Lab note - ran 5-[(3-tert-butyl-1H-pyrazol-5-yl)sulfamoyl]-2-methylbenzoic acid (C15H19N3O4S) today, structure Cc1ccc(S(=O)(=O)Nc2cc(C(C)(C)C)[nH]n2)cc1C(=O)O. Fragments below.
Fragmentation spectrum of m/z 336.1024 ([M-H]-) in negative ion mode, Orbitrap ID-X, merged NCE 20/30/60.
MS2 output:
[155.017]=100 [C7H7O2S-]  [336.101]=68 [C15H18N3O4S-]  [138.103]=56 [C7H12N3-]  [63.962]=26 [O2S-]  [199.006]=19 [C8H7O4S-]  [91.055]=6 [C7H7-]  [202.065]=4 [C7H12N3O2S-]  [135.045]=4 [C8H7O2-]
